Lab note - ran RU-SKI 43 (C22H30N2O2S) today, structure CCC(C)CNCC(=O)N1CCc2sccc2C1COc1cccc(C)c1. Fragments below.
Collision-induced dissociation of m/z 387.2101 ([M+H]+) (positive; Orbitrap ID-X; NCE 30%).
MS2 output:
{"Mz": [44.049, 71.085, 100.112, 111.026, 123.026, 128.053, 133.065, 145.065, 152.053, 243.084, 260.111, 279.153, 387.211], "abundance": [19, 2, 80, 4, 3, 5, 19, 4, 32, 9, 100, 3, 8], "ion": ["C2H6N+", "C5H11+", "C6H14N+", "C6H7S+", "C7H7S+", "", "C9H9O+", "C10H9O+", "C8H10NS+", "C15H15OS+", "C15H18NOS+", "C15H23N2OS+", "C22H31N2O2S+"]}
